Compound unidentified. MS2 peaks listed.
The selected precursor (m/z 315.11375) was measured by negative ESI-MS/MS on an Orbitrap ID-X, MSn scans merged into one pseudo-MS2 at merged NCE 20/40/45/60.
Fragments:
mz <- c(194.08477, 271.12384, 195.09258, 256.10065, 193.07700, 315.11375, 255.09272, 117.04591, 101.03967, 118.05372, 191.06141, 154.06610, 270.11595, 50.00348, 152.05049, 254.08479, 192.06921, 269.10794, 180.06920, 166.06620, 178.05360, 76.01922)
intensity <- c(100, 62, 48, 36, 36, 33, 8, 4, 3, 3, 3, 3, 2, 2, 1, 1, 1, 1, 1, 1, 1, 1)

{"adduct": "[M-H]-", "formula": "C20H16N2O2", "smiles": "Cc1c(C#N)c(O)c(Cc2ccccc2)c(=O)n1-c1ccccc1"}
